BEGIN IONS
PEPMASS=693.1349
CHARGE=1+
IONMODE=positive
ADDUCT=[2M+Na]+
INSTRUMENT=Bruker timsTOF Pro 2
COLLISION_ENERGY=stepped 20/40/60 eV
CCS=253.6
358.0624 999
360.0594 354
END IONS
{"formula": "C17H15ClFNO3"}
